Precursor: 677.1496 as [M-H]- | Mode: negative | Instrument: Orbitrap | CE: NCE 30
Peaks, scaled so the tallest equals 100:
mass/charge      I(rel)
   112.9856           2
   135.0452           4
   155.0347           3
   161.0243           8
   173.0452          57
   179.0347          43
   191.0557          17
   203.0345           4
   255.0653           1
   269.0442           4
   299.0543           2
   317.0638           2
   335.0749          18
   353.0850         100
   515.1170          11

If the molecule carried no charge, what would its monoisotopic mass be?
678.1585
Which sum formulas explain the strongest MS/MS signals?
515.1170 C25H23O12-, 269.0442 C15H9O5-, 203.0345 C11H7O4-, 191.0557 C7H11O6-, 179.0347 C9H7O4-, 173.0452 C7H9O5-, 161.0243 C9H5O3-, 135.0452 C8H7O2-
Identify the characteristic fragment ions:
191.0557 = quinate; 179.0347 = caffeate
Suggest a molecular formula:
C34H30O15
Origin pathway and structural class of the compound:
Shikimates and Phenylpropanoids / Phenylpropanoids (C6-C3)
Which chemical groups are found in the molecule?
carboxylic acid, ester, phenol, alcohol, benzene ring
Propose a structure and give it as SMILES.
O=C(C=Cc1ccc(O)c(O)c1)OC1CC(O)(C(=O)O)CC(OC(=O)C=Cc2ccc(O)c(O)c2)C1OC(=O)C=Cc1ccc(O)c(O)c1
Compound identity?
3,4,5-tricaffeoylquinic acid
